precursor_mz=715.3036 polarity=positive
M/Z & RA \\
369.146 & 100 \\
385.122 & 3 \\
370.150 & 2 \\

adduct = [2M+Na]+
formula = C18H23ClN4O
instrument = Bruker timsTOF Pro 2
collision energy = 20 eV
ccs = 260.5
